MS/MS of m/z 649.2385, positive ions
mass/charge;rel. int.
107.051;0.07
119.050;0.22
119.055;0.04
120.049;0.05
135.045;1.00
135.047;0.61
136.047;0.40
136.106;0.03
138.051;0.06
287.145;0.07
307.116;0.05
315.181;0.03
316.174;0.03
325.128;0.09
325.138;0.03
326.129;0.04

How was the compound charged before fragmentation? [2M+H]+. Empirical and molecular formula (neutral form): C15H20N2O4S. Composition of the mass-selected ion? C30H41N4O8S2+. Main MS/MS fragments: 135.045 C8H7O2+, 120.049 C4H10NOS+, 119.050 C8H7O+, 107.051 C7H7O+. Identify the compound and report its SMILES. O=C(c1cccc(CO)c1)N1CCC(S(=O)(=O)NC2CC2)C1. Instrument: Bruker timsTOF Pro 2. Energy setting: 60 eV. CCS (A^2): 243.0.
